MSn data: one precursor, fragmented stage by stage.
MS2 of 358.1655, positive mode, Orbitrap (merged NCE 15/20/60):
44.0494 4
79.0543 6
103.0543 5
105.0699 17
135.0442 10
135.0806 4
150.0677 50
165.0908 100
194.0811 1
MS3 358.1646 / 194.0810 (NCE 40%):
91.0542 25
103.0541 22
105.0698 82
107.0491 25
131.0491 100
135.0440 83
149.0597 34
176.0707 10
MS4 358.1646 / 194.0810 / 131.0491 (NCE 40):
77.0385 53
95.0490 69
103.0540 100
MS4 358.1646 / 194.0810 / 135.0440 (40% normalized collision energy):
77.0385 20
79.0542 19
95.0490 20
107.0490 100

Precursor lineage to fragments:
C20H24NO5+, minus C10H12O2 gives C10H12NO3+, minus CH5NO2 gives C9H7O+
C20H24NO5+, minus C10H12O2 gives C10H12NO3+, minus C2H5NO gives C8H7O2+
- Adduct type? [M+H]+
- From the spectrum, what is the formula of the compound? C20H23NO5
- Structure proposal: CC(NC(=O)CCc1ccc(C(=O)O)cc1)c1cc(OC)ccc1OC
